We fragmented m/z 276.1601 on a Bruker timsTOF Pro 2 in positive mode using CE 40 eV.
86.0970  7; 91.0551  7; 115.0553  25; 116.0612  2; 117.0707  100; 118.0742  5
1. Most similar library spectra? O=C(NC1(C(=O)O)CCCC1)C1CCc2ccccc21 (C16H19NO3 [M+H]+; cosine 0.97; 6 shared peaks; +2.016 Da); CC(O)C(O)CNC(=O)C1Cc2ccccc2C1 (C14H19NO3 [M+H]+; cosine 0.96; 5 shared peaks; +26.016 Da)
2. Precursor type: [M+H]+
3. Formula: C16H21NO3
4. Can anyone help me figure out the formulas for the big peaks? 117.0707 C9H9+, 115.0553 C9H7+, 91.0551 C7H7+, 86.0970 C5H12N+
5. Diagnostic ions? 91.0551 = benzyl/tropylium; 86.0970 = leucine/isoleucine immonium
6. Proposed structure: O=C(NC(CC(C)C)C(=O)O)C1Cc2ccccc2C1
